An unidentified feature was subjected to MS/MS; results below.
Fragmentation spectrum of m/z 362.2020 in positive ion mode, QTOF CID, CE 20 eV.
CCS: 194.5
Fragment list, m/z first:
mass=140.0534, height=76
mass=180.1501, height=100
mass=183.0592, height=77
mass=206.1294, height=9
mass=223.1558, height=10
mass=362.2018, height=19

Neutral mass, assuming [M+H]+: 362.2020 - 1.0073 = 361.1947 Da.
Neutral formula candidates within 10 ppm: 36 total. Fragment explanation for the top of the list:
C15H28FN5O2S -0.1 ppm, 100%
C13H22F3N9 -0.8 ppm, 100%
C18H27N5OS +3.0 ppm, 100%
C15H23N9O2 -7.6 ppm, 100%
The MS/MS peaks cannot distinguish C18H27N5OS from C13H22F3N9. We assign C18H27N5OS (+3.0 ppm error, RDBE 8).
Formulas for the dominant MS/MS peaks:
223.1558 C11H19N4O+, loss of C7H9NS
206.1294 C11H16N3O+, loss of C7H12N2S
183.0592 C8H11N2OS+, loss of C10H17N3
180.1501 C10H18N3+, loss of C8H10N2OS
140.0534 C7H10NS+, loss of C11H18N4O
Result: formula C18H27N5OS, SMILES CCc1nc(C(C)NC(=O)N2CCC(c3cnn(CC)c3)CC2)cs1
